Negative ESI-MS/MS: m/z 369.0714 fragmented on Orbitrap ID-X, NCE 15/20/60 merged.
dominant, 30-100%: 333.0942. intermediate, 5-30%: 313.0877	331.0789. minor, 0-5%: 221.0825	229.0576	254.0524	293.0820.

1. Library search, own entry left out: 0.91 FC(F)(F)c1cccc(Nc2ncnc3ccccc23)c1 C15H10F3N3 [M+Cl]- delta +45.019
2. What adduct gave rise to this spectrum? [M+Cl]-
3. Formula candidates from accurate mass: C10H18ClF3N4O3 (+0.1 ppm), C18H16F2O4 (+1.0 ppm), C13H19F5O2S (-1.8 ppm), C19H12F2N4 (-3.0 ppm), C21H15FO3 (+4.4 ppm); 41 CHNOPSFCl formulas within 5 ppm
4. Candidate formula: C19H12F2N4
5. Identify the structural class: Organoheterocyclic compounds > Diazines > Pyrimidines and pyrimidine derivatives
6. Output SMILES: Fc1ccc(Nc2nc(-c3ccncc3)nc3ccccc23)cc1F
